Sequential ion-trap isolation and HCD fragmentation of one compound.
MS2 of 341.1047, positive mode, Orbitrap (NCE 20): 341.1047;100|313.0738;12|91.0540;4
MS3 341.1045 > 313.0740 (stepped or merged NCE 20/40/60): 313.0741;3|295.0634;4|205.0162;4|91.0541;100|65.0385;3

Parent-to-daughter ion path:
C19H18ClN2O2+ -(C2H4)-> C17H14ClN2O2+
Precursor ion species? [M+H]+. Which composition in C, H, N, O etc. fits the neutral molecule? C19H17ClN2O2. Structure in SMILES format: CCOC(=O)c1cnc2c(Cl)cccc2c1NCc1ccccc1. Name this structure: ethyl 4-(benzylamino)-8-chloro-3-quinolinecarboxylate.
